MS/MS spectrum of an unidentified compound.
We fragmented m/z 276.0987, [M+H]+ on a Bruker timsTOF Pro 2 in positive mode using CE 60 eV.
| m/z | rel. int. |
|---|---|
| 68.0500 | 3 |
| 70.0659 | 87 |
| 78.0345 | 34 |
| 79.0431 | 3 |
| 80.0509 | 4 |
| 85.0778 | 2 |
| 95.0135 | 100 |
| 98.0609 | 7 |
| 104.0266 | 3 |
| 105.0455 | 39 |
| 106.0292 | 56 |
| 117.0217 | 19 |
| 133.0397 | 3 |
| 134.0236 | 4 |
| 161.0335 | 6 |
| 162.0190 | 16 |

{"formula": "C13H13N3O4", "groups": "amide; lactam; furan", "smiles": "c1ccoc1-c1cc(C(=O)NC2CCCNC2=O)no1"}
